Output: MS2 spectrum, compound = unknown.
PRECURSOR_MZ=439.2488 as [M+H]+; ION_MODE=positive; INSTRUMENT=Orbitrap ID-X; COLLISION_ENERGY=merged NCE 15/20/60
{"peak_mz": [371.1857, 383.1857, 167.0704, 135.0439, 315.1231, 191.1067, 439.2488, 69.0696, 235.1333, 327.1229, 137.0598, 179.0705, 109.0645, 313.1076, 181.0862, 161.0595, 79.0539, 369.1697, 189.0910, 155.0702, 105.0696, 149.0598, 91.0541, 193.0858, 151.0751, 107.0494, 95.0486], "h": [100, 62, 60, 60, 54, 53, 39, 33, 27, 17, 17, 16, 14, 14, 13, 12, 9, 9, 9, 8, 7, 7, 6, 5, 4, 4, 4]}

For [M+H]+ the neutral molecule weighs 439.2488 - 1.0073 = 438.2415.
43 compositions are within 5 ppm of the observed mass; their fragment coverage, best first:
C20H34N6O3S +0.5 ppm, 99%
C27H34O5 +2.1 ppm, 99%
C25H36F2O2S +2.5 ppm, 99%
C22H35ClN4O3 +4.0 ppm, 97%
C21H35N4O4P +4.4 ppm, 88%
Tied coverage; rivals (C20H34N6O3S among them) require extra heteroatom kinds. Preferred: C27H34O5, +2.1 ppm, RDBE 11.
Assign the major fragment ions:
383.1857 C23H27O5+, loss of butene (C4H8)
371.1857 C22H27O5+, loss of isoprene (C5H8)
327.1229 C19H19O5+, loss of C8H16
315.1231 C18H19O5+, loss of C9H16
235.1333 C14H19O3+, loss of C13H16O2
191.1067 C12H15O2+, loss of C15H20O3
167.0704 C9H11O3+, loss of C18H24O2
135.0439 C8H7O2+, loss of C19H28O3
69.0696 C5H9+, loss of C22H26O5; prenyl cation
Answer: Licorisoflavan A; C27H34O5; COc1cc2c(c(OC)c1CC=C(C)C)CC(c1ccc(O)c(CC=C(C)C)c1O)CO2
NPClassifier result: Shikimates and Phenylpropanoids > Isoflavonoids > Isoflavanones
Which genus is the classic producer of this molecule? Glycyrrhiza
